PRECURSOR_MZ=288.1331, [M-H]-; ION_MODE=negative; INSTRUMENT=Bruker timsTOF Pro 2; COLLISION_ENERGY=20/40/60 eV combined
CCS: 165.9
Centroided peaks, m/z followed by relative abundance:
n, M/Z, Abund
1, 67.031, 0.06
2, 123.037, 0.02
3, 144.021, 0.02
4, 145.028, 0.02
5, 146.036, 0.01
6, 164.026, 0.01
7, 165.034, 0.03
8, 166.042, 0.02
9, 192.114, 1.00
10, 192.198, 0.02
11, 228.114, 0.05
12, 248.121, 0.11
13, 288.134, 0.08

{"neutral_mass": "289.1402", "formula": "C13H18F3N3O", "smiles": "O=C(c1cc[nH]n1)N(CCC(F)(F)F)C1CCCCC1"}
